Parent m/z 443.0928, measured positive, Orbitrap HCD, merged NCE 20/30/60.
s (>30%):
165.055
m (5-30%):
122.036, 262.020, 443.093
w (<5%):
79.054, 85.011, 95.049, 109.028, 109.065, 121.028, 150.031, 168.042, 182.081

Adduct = [M+H]+
Formula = C21H19ClN4O3S
Groups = amide, methoxy, benzene ring, thiazole, aryl chloride
Smiles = COc1cccc(C(=O)NCCc2csc3nc(-c4ccc(Cl)cc4)nn23)c1OC
